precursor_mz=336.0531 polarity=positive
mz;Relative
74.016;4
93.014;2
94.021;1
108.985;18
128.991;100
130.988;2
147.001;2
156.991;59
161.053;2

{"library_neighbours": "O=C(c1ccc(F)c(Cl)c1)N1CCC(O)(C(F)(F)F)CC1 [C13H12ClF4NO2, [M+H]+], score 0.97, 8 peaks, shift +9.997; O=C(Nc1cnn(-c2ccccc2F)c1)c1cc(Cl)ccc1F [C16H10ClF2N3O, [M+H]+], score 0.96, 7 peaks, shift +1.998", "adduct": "[M+H]+", "candidate_formulas": "C13H10ClF4N3O (+2.9 ppm), C11H7ClFN9O (+3.6 ppm), C10H8F3N5O5 (-5.8 ppm), C16H6F5N3 (-7.1 ppm); 91 CHNOPSFCl formulas within 10 ppm", "formula": "C13H10ClF4N3O", "fragments": "128.991 C6H3ClF+", "smiles": "Cc1c(C(F)(F)F)nn(C)c1NC(=O)c1ccc(F)c(Cl)c1", "name": "3-chloro-N-[1,4-dimethyl-3-(trifluoromethyl)-1H-pyrazol-5-yl]-4-fluorobenzamide", "instrument": "Bruker timsTOF Pro 2", "collision_energy": "60 eV", "ccs": "174.2"}
